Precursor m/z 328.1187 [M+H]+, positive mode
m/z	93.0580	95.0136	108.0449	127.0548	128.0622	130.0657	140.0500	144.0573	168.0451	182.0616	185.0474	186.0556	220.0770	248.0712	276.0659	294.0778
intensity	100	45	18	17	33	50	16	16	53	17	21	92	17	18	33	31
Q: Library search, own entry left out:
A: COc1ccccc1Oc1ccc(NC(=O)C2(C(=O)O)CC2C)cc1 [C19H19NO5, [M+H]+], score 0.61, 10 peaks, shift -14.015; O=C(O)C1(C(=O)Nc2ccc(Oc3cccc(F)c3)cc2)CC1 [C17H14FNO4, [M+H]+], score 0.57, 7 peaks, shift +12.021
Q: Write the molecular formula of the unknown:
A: C18H17NO5
Q: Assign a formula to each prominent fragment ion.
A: 186.0556 C11H8NO2+, 168.0451 C11H6NO+, 93.0580 C6H7N+
Q: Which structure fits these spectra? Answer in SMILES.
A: COc1cccc(Oc2ccc(NC(=O)C3(C(=O)O)CC3)cc2)c1
Q: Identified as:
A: 1-{[4-(3-methoxyphenoxy)phenyl]carbamoyl}cyclopropane-1-carboxylic acid
Q: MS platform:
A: Bruker timsTOF Pro 2
Q: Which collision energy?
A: 60 eV
